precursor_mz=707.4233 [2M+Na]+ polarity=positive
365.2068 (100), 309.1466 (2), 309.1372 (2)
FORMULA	C18H26N6O
PRECURSOR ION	C36H52N12NaO2+
SMILES	Cc1c(C(=O)NC2CCCN(c3ncccn3)C2)cnn1C(C)(C)C
INSTRUMENT	Bruker timsTOF Pro 2
COLLISION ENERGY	40 eV
CCS	268.5
